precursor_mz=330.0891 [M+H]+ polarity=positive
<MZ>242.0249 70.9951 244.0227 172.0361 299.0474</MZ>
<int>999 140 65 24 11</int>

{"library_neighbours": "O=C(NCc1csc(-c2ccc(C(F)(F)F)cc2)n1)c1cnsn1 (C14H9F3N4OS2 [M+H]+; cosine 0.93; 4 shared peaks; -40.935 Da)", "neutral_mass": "329.0810", "candidate_formulas": "C14H14F3N3OS (+2.6 ppm), C13H25Cl2NS2 (+3.9 ppm), C7H15F4N3O7 (-8.5 ppm); 73 CHNOPSFCl formulas within 10 ppm", "formula": "C14H14F3N3OS", "fragments": "242.0249 C11H7F3NS+", "rdbe": "8", "smiles": "C(F)(F)(F)c1ccc(-c2nc(CNC(=O)CNC)cs2)cc1", "name": "2-(methylamino)-N-({2-[4-(trifluoromethyl)phenyl]-1,3-thiazol-4-yl}methyl)acetamide", "instrument": "Bruker timsTOF Pro 2", "collision_energy": "40 eV", "ccs": "173.4"}
